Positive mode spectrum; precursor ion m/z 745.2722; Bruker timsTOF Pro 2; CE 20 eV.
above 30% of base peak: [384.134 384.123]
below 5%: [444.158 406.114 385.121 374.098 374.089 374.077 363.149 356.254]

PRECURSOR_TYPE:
[2M+Na]+
Which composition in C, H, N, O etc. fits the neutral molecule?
C21H19N3O3
